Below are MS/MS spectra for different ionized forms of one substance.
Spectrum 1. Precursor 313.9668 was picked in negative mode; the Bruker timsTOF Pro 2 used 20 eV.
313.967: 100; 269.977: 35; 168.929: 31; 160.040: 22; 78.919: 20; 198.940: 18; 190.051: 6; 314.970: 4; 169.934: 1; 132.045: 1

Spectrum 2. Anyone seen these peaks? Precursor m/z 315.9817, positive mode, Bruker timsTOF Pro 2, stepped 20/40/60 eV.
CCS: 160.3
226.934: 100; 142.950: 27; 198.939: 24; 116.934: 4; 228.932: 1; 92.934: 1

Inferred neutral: 314.9741 from 313.9668 as [M-H]-, 314.9744 from 315.9817 as [M+H]+
Question: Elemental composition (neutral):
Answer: C11H10BrNO5
Question: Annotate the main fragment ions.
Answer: from the [M+H]+ precursor, 226.934 C8H4BrO3+, 198.939 C7H4BrO2+, 142.950 C5H4Br+
Question: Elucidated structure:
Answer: CC(NC(=O)c1cc(Br)c2c(c1)OCO2)C(=O)O
